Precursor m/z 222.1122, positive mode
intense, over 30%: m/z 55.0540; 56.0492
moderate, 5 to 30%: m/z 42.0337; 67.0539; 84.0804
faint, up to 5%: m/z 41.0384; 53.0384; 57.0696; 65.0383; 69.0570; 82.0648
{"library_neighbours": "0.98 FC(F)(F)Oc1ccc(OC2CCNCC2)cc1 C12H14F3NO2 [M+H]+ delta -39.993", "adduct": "[M+H]+", "formula": "C12H15NO3", "smiles": "O=C(O)c1ccc(OC2CCNCC2)cc1", "name": "4-(4-piperidinyloxy)benzoic acid", "instrument": "Orbitrap ID-X", "collision_energy": "60% (normalized)"}
